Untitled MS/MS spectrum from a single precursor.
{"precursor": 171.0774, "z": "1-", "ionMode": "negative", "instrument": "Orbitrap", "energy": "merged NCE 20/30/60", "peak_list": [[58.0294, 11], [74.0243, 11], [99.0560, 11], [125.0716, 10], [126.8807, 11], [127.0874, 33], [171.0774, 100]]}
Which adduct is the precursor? [M-H]-. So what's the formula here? C7H12N2O3. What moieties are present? carboxylic acid; amide; secondary amine; pyrrolidine. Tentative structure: O=C(O)CNC(=O)C1CCCN1. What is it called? H-pro-gly-oh.
